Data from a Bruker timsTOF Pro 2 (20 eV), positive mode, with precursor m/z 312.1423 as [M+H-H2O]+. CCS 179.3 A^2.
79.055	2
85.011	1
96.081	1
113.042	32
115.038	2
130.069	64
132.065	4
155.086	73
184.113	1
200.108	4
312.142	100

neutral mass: 329.1449
candidate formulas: C19H23NO2S (+1.9 ppm), C11H19F4N5O2 (-5.8 ppm), C9H18F3N7O3 (+9.9 ppm); 45 CHNOPSFCl formulas within 10 ppm
formula: C19H23NO2S
smiles: CC(C(=O)NCC1(O)CCSCC1)c1ccc2ccccc2c1
